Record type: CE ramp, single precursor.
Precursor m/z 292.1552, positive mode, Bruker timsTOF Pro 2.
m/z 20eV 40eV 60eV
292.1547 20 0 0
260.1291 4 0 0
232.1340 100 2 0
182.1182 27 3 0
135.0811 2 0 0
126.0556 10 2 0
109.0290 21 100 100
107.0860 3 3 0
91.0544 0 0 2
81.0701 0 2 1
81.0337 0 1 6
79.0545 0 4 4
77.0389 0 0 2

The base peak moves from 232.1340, C14H18NO2+, at the lowest energy to 109.0290, C6H5O2+, at the highest.
{"adduct": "[M+H]+", "fragments": "232.1340 C14H18NO2+; 182.1182 C10H16NO2+; 109.0290 C6H5O2+", "formula": "C16H21NO4", "smiles": "COC(=O)C1CC2CCCCC2N1C(=O)c1occc1C"}
